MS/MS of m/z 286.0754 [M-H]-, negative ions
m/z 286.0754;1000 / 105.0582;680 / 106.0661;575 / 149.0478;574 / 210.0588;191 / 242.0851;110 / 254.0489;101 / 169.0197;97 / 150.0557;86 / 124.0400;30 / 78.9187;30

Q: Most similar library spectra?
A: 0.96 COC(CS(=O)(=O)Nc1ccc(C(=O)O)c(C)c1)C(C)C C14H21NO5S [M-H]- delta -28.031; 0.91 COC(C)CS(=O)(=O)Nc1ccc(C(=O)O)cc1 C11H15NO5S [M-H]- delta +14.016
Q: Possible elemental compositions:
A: C12H17NO5S (-0.2 ppm), C8H13F4N5S (-0.4 ppm), C11H15FN3O3P (-2.9 ppm); 15 CHNOPSFCl formulas within 5 ppm
Q: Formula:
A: C12H17NO5S
Q: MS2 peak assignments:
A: 149.0478 C8H7NO2-, 106.0661 C7H8N-, 105.0582 C7H7N-
Q: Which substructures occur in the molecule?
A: carboxylic acid; methoxy; aniline nitrogen; sulfonamide; benzene ring
Q: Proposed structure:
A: COC(C)CS(=O)(=O)Nc1ccc(C(=O)O)c(C)c1
Q: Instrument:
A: Orbitrap ID-X
Q: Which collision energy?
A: NCE 20/30/45/60 merged
